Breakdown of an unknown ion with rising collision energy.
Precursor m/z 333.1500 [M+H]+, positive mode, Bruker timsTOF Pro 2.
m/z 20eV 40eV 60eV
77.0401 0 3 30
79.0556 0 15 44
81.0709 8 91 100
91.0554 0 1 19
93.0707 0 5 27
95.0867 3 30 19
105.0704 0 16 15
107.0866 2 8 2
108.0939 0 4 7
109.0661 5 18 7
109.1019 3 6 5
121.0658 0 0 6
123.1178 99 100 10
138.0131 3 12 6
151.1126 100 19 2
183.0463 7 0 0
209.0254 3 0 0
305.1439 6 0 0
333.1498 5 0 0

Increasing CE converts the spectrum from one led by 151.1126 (C10H15O+) to one led by 81.0709 (C6H9+).
What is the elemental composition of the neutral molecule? C15H20N6OS
Give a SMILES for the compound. CC(C)=CC1C(C(=O)NCc2nc(-c3nn[nH]n3)cs2)C1(C)C
